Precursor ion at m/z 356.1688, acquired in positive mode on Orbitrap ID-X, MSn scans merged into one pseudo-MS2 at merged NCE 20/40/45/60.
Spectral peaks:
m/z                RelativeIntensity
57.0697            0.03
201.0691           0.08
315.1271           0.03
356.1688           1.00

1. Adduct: [M+Na]+
2. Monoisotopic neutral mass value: 333.1801
3. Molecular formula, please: C16H23N5O3
4. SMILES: CCc1cc(=O)n(CC(=O)NCCOC)c(-n2nc(C)cc2C)n1
